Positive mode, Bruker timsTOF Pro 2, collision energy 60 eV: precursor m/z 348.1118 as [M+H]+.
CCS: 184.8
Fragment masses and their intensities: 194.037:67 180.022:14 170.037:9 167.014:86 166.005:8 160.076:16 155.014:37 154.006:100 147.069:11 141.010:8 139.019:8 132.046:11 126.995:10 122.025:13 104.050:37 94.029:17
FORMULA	C17H18ClN3O3
GROUPS	amide, methoxy, aniline nitrogen, benzene ring, pyridine, pyrrolidine, aryl chloride
SMILES	COc1ccc(Cl)cc1N1CCC(NC(=O)c2cc[nH]c(=O)c2)C1
